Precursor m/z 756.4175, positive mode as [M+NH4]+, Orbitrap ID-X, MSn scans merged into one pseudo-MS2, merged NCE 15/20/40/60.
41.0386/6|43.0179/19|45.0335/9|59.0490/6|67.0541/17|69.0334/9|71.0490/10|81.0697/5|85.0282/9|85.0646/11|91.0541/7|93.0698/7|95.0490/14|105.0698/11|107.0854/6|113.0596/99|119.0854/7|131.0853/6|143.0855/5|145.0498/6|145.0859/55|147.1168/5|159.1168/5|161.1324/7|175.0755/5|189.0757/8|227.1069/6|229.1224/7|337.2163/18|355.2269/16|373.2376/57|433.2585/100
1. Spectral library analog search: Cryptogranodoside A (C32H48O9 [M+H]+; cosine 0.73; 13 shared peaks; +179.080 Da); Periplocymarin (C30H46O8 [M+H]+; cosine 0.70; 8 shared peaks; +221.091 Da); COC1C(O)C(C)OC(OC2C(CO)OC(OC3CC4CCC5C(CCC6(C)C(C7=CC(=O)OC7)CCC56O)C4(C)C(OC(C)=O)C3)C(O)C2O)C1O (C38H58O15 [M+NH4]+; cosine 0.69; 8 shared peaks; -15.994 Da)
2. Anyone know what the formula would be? C38H58O14
3. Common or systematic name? Urechitoxin
4. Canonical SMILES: COC1CC(OC2CCC3(C)C(CCC4C3CCC3(C)C(C5=CC(=O)OC5)C(OC(C)=O)CC43O)C2)OC(C)C1OC1OC(CO)C(O)C(O)C1O
